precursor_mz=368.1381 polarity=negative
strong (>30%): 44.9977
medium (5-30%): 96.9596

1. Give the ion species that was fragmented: [M+HCOO]-
2. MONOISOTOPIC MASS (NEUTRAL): 323.1401
3. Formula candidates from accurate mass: C15H22N3O3P (+0.1 ppm), C16H22ClN3O2 (-0.5 ppm), C12H20F3N5S (+2.3 ppm), C13H23ClFN3O3 (-4.0 ppm); 15 CHNOPSFCl formulas within 5 ppm
4. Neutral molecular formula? C16H22ClN3O2
5. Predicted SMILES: CC(Cc1cccc(Cl)c1)C(=O)N1CCCN(C(N)=O)CC1
6. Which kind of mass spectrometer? Orbitrap ID-X
7. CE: NCE 60
